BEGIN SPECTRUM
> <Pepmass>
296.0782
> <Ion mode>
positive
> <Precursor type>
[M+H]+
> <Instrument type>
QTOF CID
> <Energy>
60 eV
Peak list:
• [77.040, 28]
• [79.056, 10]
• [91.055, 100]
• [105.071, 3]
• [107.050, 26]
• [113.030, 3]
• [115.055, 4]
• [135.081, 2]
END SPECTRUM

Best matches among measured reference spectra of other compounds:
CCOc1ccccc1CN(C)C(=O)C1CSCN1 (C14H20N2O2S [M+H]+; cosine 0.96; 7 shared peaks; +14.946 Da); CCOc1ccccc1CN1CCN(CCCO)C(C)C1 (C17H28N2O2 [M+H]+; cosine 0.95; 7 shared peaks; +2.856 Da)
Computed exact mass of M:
295.0701
Possible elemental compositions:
C14H17NO2S2 (+2.9 ppm), C9H10ClN9O (+4.2 ppm), C12H6FN9 (-7.1 ppm); 42 CHNOPSFCl formulas within 10 ppm
Neutral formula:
C14H17NO2S2
Assigned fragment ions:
115.055 C9H7+; 107.050 C7H7O+; 91.055 C7H7+; 79.056 C6H7+; 77.040 C6H5+
Motif-indicating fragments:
91.055 = benzyl/tropylium; 77.040 = phenyl
Anyone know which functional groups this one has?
benzene ring, thiazole
Structural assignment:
CCOc1ccccc1CS(=O)Cc1csc(C)n1
